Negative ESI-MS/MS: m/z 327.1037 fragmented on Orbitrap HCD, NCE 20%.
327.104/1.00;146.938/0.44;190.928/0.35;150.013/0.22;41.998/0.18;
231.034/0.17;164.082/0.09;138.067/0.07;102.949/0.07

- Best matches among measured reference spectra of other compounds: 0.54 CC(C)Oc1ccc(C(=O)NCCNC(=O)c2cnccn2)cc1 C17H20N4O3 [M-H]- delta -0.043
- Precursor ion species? [M-H]-
- Formula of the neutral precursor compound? C15H16N6OS
- Fragment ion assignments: 231.034 C10H7N4OS-; 150.013 C6H4N3S-; 41.998 CNO-
- Indicative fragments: 41.998 = cyanate
- Double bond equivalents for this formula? 11
- In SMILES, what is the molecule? Cc1cc(C(=O)NC2CN(c3ncnc4ccsc34)C2)n(C)n1
